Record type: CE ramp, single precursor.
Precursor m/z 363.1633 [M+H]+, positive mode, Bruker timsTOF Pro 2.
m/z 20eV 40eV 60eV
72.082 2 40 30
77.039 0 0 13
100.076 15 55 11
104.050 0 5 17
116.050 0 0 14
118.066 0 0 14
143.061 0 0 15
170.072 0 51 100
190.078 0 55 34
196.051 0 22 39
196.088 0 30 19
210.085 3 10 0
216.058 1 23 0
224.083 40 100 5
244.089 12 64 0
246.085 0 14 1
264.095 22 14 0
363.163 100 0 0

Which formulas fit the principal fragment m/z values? 264.095 C13H12F2N3O+, 246.085 C13H10F2N3+, 190.078 C10H9FN3+, 143.061 C9H7N2+, 118.066 C8H8N+, 104.050 C7H6N+, 100.076 C5H10NO+, 77.039 C6H5+. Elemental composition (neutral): C18H20F2N4O2. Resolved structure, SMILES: O=C(Nc1cnn(-c2ccccc2)c1C(F)F)C1CN(C2CCOC2)C1.
